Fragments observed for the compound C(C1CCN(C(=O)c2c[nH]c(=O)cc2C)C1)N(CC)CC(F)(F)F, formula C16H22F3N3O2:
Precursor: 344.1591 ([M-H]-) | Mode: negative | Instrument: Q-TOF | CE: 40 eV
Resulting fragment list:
m/z 107.038 (192); 135.033 (217); 203.083 (346); 217.099 (490); 246.125 (381); 304.148 (176); 324.154 (741); 344.160 (1000)
Collision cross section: 182.8
